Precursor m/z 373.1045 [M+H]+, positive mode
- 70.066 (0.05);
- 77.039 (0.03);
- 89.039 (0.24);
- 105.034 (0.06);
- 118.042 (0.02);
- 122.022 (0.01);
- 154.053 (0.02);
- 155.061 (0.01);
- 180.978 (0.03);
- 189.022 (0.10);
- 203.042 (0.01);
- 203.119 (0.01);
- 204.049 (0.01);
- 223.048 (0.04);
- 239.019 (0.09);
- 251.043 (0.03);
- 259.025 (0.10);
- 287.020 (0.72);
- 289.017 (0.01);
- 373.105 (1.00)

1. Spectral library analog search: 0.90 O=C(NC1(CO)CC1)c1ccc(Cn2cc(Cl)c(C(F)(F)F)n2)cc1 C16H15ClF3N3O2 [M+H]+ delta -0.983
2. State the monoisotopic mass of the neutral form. 372.0965
3. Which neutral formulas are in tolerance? C16H16ClF3N4O (+2.0 ppm), C11H21F4O7P (+3.0 ppm), C21H21ClO2S (+5.8 ppm), C21H18F2O2S (-6.3 ppm), C11H21FN4O5S2 (+9.4 ppm); 149 CHNOPSFCl formulas within 10 ppm
4. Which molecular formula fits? C16H16ClF3N4O
5. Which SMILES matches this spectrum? c1cc(Cn2cc(Cl)c(C(F)(F)F)n2)ccc1C(=O)NC1CCNC1
6. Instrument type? Bruker timsTOF Pro 2
7. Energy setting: 20/40/60 eV combined
8. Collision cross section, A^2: 197.2
